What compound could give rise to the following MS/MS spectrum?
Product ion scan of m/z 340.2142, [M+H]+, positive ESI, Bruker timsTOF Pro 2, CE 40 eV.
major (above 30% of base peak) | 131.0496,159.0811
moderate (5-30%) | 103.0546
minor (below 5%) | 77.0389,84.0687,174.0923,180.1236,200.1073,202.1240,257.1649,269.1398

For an [M+H]+ ion, the uncharged species has mass 340.2142 - 1.0073 = 339.2069 Da.
Of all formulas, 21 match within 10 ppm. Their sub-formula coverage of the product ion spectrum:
C16H26FN5O2 -0.4 ppm, 97%
C17H30N3O2P -1.9 ppm, 97%
C11H27ClFN9 +2.1 ppm, 95%
C19H25N5O +3.0 ppm, 100%
C16H29N5OS -7.0 ppm, 97%
Taking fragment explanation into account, C19H25N5O ranks highest (+3.0 ppm; RDBE 10).
Assigned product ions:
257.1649 C16H21N2O+, loss of C3H5N3
174.0923 C11H12NO+, loss of C8H14N4
159.0811 C11H11O+, loss of C8H15N5
131.0496 C9H7O+, loss of C10H19N5
103.0546 C8H7+, loss of C11H19N5O
Structural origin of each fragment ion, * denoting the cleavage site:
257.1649 *CN1CCN(C(=O)c2ccc(C3CCC3)cc2)CC1
174.0923 *N(*)C(=O)c1ccc(C2CCC2)cc1
159.0811 *C(=O)c1ccc(C2CCC2)cc1
Compound: 1-(4-cyclobutylbenzoyl)-4-[(5-methyl-1H-1,2,4-triazol-3-yl)methyl]piperazine. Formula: C19H25N5O. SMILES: Cc1nc(CN2CCN(C(=O)c3ccc(C4CCC4)cc3)CC2)n[nH]1.
